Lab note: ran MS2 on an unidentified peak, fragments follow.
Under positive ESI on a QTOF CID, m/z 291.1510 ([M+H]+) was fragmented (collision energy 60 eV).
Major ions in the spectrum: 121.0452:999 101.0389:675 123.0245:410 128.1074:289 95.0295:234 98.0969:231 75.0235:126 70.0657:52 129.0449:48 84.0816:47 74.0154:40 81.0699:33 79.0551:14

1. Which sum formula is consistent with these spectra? C16H19FN2O2
2. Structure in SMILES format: CC1(C)CN(Cc2ncc(-c3ccc(F)cc3)o2)CCO1
